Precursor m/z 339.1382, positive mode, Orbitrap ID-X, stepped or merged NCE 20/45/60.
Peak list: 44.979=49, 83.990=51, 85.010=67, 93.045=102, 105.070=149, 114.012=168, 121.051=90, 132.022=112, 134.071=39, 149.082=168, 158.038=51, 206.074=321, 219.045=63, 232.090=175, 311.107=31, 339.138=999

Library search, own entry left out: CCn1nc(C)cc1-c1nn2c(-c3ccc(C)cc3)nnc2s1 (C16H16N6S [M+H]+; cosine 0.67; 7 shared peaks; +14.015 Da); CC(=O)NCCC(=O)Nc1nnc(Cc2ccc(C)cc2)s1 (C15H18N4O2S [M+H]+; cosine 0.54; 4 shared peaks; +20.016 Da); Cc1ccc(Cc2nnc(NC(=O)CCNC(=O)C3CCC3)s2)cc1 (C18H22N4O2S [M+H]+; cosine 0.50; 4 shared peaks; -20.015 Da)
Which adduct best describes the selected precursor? [M+H]+
Uncharged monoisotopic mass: 338.1314
Formula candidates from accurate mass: C17H18N6S (-1.3 ppm), C14H27O5PS (-2.2 ppm), C13H21ClF2N4O2 (-3.5 ppm); 32 CHNOPSFCl formulas within 5 ppm
Anyone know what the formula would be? C17H18N6S
Write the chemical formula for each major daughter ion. 219.045 C8H7N6S+; 105.070 C8H9+; 93.045 C5H5N2+
Q: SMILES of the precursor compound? CCn1nc(C)cc1-c1nn2c(Cc3ccccc3C)nnc2s1
